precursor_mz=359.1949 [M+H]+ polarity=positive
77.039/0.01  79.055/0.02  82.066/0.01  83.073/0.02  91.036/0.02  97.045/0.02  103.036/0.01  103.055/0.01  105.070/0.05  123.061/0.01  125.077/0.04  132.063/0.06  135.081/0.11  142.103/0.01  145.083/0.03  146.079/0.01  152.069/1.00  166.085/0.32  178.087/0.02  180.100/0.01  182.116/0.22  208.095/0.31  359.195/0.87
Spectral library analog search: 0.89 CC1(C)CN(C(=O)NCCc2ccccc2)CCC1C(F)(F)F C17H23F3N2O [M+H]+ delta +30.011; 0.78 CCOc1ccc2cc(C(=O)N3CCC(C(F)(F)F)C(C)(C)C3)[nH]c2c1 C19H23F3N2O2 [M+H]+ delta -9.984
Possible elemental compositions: C18H25F3N2O2 (+2.3 ppm), C15H32ClFN2O2S (+5.4 ppm), C17H27FN2O5 (-7.8 ppm); 54 CHNOPSFCl formulas within 10 ppm
What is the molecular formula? C18H25F3N2O2
m/z 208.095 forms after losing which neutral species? C9H13NO
What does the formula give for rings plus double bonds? 6
Enter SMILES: COc1ccccc1CCNC(=O)N1CCC(C(F)(F)F)C(C)(C)C1
MS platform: Bruker timsTOF Pro 2
Which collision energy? 20/40/60 eV combined
Collision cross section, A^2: 177.7
